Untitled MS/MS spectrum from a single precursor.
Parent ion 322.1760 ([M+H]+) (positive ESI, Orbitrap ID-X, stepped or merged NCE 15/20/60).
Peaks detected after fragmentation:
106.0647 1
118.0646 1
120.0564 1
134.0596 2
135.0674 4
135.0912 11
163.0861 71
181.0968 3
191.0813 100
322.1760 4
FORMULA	C16H23N3O4
SMILES	CC(C)CC(NC(=O)Cn1nc2c(cc1=O)CCCC2)C(=O)O
